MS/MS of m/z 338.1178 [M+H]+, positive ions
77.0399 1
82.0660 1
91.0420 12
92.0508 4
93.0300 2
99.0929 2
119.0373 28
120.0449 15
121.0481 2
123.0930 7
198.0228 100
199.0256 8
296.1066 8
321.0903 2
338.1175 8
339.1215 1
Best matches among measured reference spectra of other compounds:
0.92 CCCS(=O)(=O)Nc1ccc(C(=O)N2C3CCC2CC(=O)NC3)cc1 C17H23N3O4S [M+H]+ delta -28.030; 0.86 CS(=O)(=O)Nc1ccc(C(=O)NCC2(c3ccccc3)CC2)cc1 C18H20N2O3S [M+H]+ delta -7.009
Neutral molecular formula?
C15H19N3O4S
Precursor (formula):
C15H20N3O4S+
Annotation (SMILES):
CS(=O)(=O)Nc1ccc(C(=O)N2C3CCC2CC(=O)NC3)cc1
Instrument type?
Bruker timsTOF Pro 2
Which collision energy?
20/40/60 eV combined
Collision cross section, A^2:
184.1
